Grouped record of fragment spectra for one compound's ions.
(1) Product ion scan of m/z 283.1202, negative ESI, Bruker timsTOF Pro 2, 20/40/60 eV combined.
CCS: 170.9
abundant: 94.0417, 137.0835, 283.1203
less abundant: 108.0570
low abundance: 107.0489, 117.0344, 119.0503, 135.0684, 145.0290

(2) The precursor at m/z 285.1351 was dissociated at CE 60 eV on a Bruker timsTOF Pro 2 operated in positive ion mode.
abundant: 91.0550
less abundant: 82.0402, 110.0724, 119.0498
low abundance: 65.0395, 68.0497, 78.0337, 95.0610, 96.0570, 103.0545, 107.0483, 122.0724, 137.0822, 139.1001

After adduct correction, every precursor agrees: 284.1275 from 283.1202 as [M-H]-; 284.1278 from 285.1351 as [M+H]+.
1. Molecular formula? C15H16N4O2
2. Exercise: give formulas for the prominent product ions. from the [M-H]- precursor, 137.0835 C6H9N4-; 135.0684 C6H7N4-; 117.0344 C8H5O-; 108.0570 C5H6N3-; 94.0417 C4H4N3-
3. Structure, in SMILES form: O=C(C1Cc2ccccc2O1)N1CCC(c2nnc[nH]2)C1
